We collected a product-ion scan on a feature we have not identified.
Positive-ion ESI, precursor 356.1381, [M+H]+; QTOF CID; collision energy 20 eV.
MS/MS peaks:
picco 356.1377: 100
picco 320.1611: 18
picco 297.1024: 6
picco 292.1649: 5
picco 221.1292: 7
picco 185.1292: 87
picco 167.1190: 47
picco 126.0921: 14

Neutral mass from [M+H]+: 356.1381 - 1.0073 = 355.1308 Da.
Entry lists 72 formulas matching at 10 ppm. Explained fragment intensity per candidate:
C13H23ClFN3O5 -0.6 ppm, 93%
C9H22ClN9O2S +0.7 ppm, 100%
C16H22ClN3O4 +2.6 ppm, 100%
C11H23Cl2N7O2 +5.1 ppm, 100%
C10H23ClN7O3P +5.6 ppm, 100%
Tied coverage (C16H22ClN3O4 / C11H23Cl2N7O2). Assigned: C16H22ClN3O4 | +2.6 ppm | RDBE 7
Sub-formulas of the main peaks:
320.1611 C16H22N3O4+, loss of hydrogen chloride (ClH)
297.1024 C14H18ClN2O3+, loss of C2H5NO
292.1649 C15H22N3O3+, loss of CHClO
221.1292 C12H17N2O2+, loss of C4H6ClNO2
185.1292 C9H17N2O2+, loss of C7H6ClNO2
167.1190 C9H15N2O+, loss of C7H8ClNO3
126.0921 C7H12NO+, loss of C9H11ClN2O3
Verdict: CNC(=O)C12CCOCC1CN(C(=O)CCc1c(C)noc1Cl)C2 (formula C16H22ClN3O4).
